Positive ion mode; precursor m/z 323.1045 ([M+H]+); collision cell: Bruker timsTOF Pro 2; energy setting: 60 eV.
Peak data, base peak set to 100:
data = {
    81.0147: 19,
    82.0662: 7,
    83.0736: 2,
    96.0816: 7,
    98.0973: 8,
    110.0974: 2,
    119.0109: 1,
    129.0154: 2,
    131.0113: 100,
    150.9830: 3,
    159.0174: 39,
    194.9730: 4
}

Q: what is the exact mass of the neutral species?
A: 322.0963
Q: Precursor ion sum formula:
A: C13H18F3N2O2S+
Q: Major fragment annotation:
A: 131.0113 C6H2F3+; 98.0973 C6H12N+; 96.0816 C6H10N+
Q: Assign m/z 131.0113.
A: C6H2F3+
Q: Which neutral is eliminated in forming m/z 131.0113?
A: C7H16N2O2S
Q: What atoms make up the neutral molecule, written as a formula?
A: C13H17F3N2O2S
Q: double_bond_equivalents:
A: 5
Q: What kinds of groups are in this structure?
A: primary amine; sulfonamide; benzene ring; piperidine; aryl fluoride
Q: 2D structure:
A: CC1CCCN(S(=O)(=O)c2cc(F)c(F)c(F)c2)C1CN
